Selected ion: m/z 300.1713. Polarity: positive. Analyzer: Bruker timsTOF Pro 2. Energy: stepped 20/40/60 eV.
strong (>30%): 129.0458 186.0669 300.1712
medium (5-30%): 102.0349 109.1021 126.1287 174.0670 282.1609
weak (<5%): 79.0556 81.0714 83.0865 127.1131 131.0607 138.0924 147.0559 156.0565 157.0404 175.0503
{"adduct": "[M+H]+", "formula": "C17H21N3O2", "fragments": "186.0669 C10H8N3O+; 174.0670 C9H8N3O+; 129.0458 C8H5N2+", "smiles": "CC1(C)CC(CNC(=O)c2ccc3cccnc3n2)CCO1"}
